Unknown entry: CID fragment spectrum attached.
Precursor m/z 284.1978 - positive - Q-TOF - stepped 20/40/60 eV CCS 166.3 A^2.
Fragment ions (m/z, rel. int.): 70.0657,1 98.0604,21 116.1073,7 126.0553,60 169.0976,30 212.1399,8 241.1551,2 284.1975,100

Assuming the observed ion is [M+H]+, M is 284.1978 - 1.0073 = 283.1905 Da.
My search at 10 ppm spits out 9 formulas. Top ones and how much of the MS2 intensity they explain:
C14H25N3O3 +3.3 ppm, 100%
C8H26N7O2P +6.9 ppm, 12%
C9H23F2N7O -9.5 ppm, 6%
Top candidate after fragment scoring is C14H25N3O3 at +3.3 ppm with RDBE 4.
Fragment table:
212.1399 C10H18N3O2+, loss of C4H8O
169.0976 C8H13N2O2+, loss of C6H13NO
126.0553 C6H8NO2+, loss of C8H18N2O
116.1073 C6H14NO+, loss of C8H12N2O2
98.0604 C5H8NO+, loss of C9H18N2O2
We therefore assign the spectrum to N1(CCNC(=O)C2CC(=O)N(C)C2)CCOCC1(C)C, a compound of formula C14H25N3O3.
